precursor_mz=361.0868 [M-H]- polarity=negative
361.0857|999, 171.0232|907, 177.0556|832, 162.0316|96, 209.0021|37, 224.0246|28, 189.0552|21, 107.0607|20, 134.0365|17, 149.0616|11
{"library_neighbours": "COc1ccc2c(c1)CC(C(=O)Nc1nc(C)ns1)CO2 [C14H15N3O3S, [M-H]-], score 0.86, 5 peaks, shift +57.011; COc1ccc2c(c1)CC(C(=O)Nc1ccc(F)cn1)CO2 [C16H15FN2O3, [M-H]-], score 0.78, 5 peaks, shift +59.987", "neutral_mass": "362.0936", "formula": "C17H18N2O5S", "precursor_ion": "C17H17N2O5S-", "fragments": "209.0021 C8H5N2O3S-, 177.0556 C10H9O3-, 171.0232 C6H7N2O2S-", "smiles": "COc1ccc2c(c1)CC(C(=O)Nc1cc(S(C)(=O)=O)ccn1)CO2", "instrument": "Bruker timsTOF Pro 2", "collision_energy": "20 eV", "ccs": "202.2"}
